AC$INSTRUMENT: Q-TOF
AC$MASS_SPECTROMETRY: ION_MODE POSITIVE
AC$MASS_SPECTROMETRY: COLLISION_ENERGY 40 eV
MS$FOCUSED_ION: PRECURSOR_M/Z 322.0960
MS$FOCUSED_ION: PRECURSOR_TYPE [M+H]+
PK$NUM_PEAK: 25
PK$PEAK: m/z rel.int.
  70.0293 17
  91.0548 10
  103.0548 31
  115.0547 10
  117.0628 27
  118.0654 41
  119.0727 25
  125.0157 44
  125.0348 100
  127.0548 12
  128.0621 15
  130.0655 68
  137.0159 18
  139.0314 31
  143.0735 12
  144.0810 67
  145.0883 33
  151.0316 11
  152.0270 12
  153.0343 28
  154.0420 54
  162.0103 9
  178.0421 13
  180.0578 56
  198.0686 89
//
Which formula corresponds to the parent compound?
C15H16ClN3O3
Elucidated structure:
Cc1cc(NC(=O)N2CCOC(c3ccccc3Cl)C2)no1
Compound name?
2-(2-chlorophenyl)-N-(5-methyl-1,2-oxazol-3-yl)morpholine-4-carboxamide
